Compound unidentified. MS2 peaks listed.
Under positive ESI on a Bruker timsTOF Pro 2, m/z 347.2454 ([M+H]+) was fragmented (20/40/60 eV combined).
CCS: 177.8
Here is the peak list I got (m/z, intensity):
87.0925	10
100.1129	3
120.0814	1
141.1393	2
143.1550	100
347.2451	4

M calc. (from [M+H]+): 347.2454 - 1.0073 = 346.2381 Da
formula_candidates=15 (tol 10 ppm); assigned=C19H30N4O2; error=+3.6 ppm; rdbe=7
Identify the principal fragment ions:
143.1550 C8H19N2+, loss of C11H12N2O2
100.1129 C6H14N+, loss of C13H17N3O2
87.0925 C4H11N2+, loss of C15H20N2O2
Bond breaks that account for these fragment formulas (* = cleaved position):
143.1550 *N1CCN(CC(C)C)CC1
87.0925 *N1CCN(*)CC1
Spectrum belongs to N-[2-(4-acetamidophenyl)ethyl]-4-(2-methylpropyl)piperazine-1-carboxamide (C19H30N4O2); structure given as C(C)(C)CN1CCN(C(=O)NCCc2ccc(NC(C)=O)cc2)CC1.
